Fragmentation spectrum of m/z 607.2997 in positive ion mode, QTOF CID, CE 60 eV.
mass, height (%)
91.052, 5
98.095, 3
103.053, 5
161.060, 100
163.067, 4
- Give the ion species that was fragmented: [2M+H]+
- State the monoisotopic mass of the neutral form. 303.1471
- Predicted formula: C17H21NO4
- Structural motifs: carboxylic acid; amide; benzene ring
- Identify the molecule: 3-[N-cyclopropyl-1-(3,4-dihydro-1H-2-benzopyran-6-yl)formamido]-2-methylpropanoic acid
- Which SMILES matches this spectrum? CC(CN(C(=O)c1ccc2c(c1)CCOC2)C1CC1)C(=O)O
